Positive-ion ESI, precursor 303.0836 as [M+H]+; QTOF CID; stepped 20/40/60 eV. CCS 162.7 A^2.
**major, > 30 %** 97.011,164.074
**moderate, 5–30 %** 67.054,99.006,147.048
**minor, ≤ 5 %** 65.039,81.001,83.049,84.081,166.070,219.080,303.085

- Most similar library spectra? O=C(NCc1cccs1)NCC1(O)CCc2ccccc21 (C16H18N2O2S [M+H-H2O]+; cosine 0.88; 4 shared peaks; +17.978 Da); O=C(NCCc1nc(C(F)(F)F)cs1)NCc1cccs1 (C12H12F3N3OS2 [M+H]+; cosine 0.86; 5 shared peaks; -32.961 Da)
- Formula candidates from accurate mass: C12H18N2O3S2 (+1.5 ppm), C10H23O4PS2 (-4.0 ppm), C11H14F4O5 (-4.7 ppm), C8H20ClN4O2PS (+10.0 ppm); 59 CHNOPSFCl formulas within 10 ppm
- Anyone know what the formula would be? C12H18N2O3S2
- Elucidated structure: CS(=O)(=O)CC1(CNC(=O)NCc2cccs2)CC1
